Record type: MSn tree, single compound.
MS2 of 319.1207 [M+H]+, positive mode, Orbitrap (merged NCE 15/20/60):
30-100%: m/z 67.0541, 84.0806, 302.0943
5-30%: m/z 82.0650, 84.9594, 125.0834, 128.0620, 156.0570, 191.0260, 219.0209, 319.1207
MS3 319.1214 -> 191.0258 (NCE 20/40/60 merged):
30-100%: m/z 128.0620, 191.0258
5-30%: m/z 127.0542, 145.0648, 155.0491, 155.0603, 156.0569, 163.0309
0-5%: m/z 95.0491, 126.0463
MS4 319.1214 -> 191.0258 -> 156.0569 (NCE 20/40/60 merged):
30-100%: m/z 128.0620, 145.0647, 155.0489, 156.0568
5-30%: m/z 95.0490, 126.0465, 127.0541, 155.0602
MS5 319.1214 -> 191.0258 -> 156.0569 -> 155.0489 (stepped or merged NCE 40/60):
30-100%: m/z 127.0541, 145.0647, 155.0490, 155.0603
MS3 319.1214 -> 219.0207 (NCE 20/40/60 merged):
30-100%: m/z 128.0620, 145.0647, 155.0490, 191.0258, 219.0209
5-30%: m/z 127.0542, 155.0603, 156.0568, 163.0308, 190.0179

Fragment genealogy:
C17H20ClN2O2+ -(C6H12N2O)-> C11H8ClO+ -(Cl)-> C11H8O+ -(H)-> C11H7O+
C17H20ClN2O2+ -(C5H12N2)-> C12H8ClO2+
Formula: C17H19ClN2O2
Smiles: N(CC(N)C1CC1)C(=O)COc1ccc(Cl)c2ccccc12
